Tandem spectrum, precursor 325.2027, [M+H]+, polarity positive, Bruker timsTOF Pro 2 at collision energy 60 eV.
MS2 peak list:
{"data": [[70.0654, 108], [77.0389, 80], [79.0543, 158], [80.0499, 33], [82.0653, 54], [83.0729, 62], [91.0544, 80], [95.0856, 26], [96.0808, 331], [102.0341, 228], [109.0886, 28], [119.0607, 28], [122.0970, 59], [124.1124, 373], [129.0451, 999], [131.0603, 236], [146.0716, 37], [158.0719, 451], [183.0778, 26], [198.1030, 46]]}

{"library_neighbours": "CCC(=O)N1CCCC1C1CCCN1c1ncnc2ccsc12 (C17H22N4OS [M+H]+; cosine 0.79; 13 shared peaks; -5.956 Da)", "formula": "C19H24N4O", "fragments": "158.0719 C9H8N3+, 129.0451 C8H5N2+, 124.1124 C8H14N+", "rdbe": "10", "name": "1-[1'-(quinoxalin-2-yl)-[2,2'-bipyrrolidin]-1-yl]propan-1-one", "smiles": "c12ccccc1nc(N1CCCC1C1CCCN1C(=O)CC)cn2"}
